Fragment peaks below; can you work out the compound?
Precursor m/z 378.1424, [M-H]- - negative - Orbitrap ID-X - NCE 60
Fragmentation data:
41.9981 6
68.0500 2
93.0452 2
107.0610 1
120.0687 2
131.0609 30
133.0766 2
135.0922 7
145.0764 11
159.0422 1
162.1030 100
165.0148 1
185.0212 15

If [M-H]- is correct, the neutral compound is 378.1424 + 1.0073 = 379.1497 Da.
50 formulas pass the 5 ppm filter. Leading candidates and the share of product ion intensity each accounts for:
C12H17F4N9O +1.2 ppm, 100%
C17H17N9O2 -2.2 ppm, 99%
C19H20F3N3O2 -2.9 ppm, 100%
C14H26N3O7P -3.1 ppm, 100%
C14H26FN5O2S2 -4.0 ppm, 99%
Coverage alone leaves C19H20F3N3O2 and C12H17F4N9O tied. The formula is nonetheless C19H20F3N3O2 (-2.9 ppm, RDBE 10).
Key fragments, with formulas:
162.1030 C9H12N3-, loss of C10H7F3O2
145.0764 C9H9N2-, loss of C10H10F3NO2
135.0922 C8H11N2-, loss of C11H8F3NO2
131.0609 C8H7N2-, loss of C11H12F3NO2
41.9981 CNO-, loss of C18H19F3N2O; cyanate
The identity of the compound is O=C(Cc1ccc(C(F)(F)F)cc1)N1CCc2[nH]cnc2C12CCOCC2, formula C19H20F3N3O2.
